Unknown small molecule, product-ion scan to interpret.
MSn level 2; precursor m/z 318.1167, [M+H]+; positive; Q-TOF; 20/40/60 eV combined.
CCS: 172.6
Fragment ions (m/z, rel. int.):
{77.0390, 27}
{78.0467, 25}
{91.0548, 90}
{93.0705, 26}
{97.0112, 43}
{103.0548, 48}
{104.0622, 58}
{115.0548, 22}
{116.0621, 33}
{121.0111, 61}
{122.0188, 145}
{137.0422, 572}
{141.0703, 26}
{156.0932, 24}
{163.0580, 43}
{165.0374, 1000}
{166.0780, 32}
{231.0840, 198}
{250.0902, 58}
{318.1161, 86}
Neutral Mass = 317.1086
Precursor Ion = C17H20NO3S+
Fragments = 250.0902 C13H16NO2S+, 165.0374 C9H9OS+, 137.0422 C8H9S+, 122.0188 C7H6S+, 121.0111 C7H5S+, 104.0622 C8H8+, 103.0548 C8H7+, 91.0548 C7H7+
Diagnostic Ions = 77.0390 = phenyl
Formula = C17H19NO3S
Rdbe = 9
Groups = amide, thioether, benzene ring, morpholine, furan
Smiles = CSc1ccc(C)c(C(=O)N2CCOC(c3ccco3)C2)c1
